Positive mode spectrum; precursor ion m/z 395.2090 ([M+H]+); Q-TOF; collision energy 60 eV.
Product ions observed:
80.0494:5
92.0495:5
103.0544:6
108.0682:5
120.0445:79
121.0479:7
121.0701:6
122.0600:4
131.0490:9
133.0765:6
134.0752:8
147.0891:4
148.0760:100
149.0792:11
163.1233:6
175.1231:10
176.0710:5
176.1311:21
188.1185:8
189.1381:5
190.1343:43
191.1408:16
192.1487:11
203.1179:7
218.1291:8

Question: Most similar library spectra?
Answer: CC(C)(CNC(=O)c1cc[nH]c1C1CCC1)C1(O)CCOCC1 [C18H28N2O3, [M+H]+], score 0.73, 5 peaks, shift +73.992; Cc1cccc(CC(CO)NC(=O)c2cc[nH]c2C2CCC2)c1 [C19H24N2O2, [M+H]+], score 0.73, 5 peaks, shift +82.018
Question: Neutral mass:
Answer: 394.2005
Question: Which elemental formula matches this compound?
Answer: C22H26N4O3
Question: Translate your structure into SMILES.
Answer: c1ccc2c(c1)N(CC(=O)NCc1ccnc(N3CCCCC3)c1)C(=O)C(C)O2
